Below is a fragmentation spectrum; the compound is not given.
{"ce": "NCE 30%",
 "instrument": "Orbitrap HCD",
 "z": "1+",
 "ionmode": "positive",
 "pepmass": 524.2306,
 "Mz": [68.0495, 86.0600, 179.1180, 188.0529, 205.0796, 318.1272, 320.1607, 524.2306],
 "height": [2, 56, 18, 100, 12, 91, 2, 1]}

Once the [M+H]+ adduct is accounted for, M = 524.2306 - 1.0073 = 523.2233 Da.
Mass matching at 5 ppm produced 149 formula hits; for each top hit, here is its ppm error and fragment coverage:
C26H36F2N3O2PS -0.1 ppm, 100%
C25H32F3N5O2S +0.8 ppm, 100%
C20H36ClFN7O4P -1.1 ppm, 100%
C27H33N5O4S -3.8 ppm, 100%
Explained-intensity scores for C27H33N5O4S and C25H32F3N5O2S are indistinguishable; the molecular formula is C27H33N5O4S (-3.8 ppm, RDBE 14).
Breaking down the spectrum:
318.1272 C16H20N3O2S+, loss of C11H14N2O2
205.0796 C11H13N2S+, loss of C16H21N3O4
188.0529 C11H10NS+, loss of C16H24N4O4
179.1180 C10H15N2O+, loss of C17H19N3O3S
86.0600 C4H8NO+, loss of C23H26N4O3S
How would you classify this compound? Organic acids and derivatives > Carboxylic acids and derivatives > Amino acids, peptides, and analogues
Candidate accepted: Cc1ncsc1-c1ccc(CNC(=O)C2CC(O)CN2C(=O)C(NC(=O)C2(C#N)CC2)C(C)(C)C)cc1, C27H33N5O4S.
